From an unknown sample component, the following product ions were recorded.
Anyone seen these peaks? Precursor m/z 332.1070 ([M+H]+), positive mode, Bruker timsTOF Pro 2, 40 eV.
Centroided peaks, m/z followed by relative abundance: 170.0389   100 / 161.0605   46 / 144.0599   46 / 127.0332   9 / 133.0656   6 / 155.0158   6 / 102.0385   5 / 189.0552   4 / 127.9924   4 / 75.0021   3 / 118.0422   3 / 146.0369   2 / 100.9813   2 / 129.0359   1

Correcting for [M+H]+, the parent compound comes out at 332.1070 - 1.0073 = 331.0997 Da.
67 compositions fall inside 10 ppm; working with C16H17N3O3S (+2.0 ppm; RDBE 10).
Observed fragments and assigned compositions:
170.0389 C6H8N3OS+, loss of C10H10O2
161.0605 C10H9O2+, loss of C6H9N3OS
144.0599 C5H10N3S+, loss of C11H8O3
133.0656 C9H9O+, loss of C7H9N3O2S
127.0332 C5H7N2S+, loss of C11H11NO3
Here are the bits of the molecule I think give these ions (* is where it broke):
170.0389 *C(=O)Nc1nnc(C(C)C)s1
161.0605 *Cc1coc2ccc(OC)cc12
144.0599 *Nc1nnc(C(C)C)s1
133.0656 *Cc1coc2ccc(*)cc12
Formula C16H17N3O3S - structure COc1ccc2occ(CC(=O)Nc3nnc(C(C)C)s3)c2c1.
